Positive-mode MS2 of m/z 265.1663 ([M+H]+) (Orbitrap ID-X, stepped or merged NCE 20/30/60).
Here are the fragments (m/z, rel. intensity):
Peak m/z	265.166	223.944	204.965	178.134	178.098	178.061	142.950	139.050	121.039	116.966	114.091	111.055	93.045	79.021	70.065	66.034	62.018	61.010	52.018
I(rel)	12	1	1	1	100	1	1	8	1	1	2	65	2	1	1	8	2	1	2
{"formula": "C13H20N4O2", "fragments": "178.098 C9H12N3O+, 111.055 C5H7N2O+, 66.034 C4H4N+", "smiles": "Cc1cnc(C(=O)N(C)CCN2CCOCC2)cn1"}
